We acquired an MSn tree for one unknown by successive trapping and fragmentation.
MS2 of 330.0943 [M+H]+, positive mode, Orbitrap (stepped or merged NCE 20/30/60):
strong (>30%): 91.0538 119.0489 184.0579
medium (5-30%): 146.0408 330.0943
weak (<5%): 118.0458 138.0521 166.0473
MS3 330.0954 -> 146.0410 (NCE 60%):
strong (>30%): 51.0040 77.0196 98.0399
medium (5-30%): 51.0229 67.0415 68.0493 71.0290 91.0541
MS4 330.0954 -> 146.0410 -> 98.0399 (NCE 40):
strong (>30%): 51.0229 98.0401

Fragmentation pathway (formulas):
C15H15F3NO4+ -(C9H9FO3)-> C6H6F2NO+ -(CHFO)-> C5H5FN+
{"formula": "C15H14F3NO4", "smiles": "FC(F)(F)C1(C(=O)O)CCN(C(=O)C2COc3ccccc32)C1"}
